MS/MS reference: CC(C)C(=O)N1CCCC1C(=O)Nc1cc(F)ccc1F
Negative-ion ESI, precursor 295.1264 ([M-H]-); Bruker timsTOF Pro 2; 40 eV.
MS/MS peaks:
# dominant (> 30 %)
136.0204 [C7H3FNO-] / 205.0779 [C11H10FN2O-] / 128.0317 [C6H4F2N-]
# intermediate (5–30 %)
225.0843 [C11H11F2N2O-] / 125.0284 / 126.0370 / 177.0465 [C9H6FN2O-] / 247.0875 [C13H12FN2O2-] / 109.0093
# minor (≤ 5 %)
185.0721 [C11H9N2O-] / 176.0387 [C9H5FN2O-] / 108.0247 [C6H3FN-] / 178.0677 [C10H9FNO-] / 176.0499 / 150.0365 [C8H5FNO-] / 89.0035
Collision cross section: 167.6
